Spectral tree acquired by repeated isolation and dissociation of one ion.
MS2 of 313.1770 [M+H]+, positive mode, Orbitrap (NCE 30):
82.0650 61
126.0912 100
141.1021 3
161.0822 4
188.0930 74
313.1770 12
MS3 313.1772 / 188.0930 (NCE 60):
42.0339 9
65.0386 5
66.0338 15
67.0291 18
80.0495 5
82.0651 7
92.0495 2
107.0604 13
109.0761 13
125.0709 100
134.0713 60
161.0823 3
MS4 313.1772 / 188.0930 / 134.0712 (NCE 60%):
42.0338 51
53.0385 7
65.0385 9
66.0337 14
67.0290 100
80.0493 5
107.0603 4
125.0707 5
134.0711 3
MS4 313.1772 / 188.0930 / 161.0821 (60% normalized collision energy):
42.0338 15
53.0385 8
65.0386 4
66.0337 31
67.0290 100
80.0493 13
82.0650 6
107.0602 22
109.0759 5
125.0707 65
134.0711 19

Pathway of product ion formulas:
C16H21N6O+, minus C7H11NO gives C9H10N5+, minus C2H2N2 gives C7H8N3+
C16H21N6O+, minus C7H11NO gives C9H10N5+, minus CHN gives C8H9N4+
1. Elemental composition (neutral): C16H20N6O
2. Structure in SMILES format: Cc1cc(C)n2ncc(-c3noc(CCC4CCNC4)n3)c2n1
